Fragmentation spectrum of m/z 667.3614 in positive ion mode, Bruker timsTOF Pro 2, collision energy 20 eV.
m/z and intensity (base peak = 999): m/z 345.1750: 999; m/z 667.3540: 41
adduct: [2M+Na]+
neutral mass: 322.1857
formula: C18H24F2N2O
fragments: 345.1750 C18H24F2N2NaO+
rdbe: 7
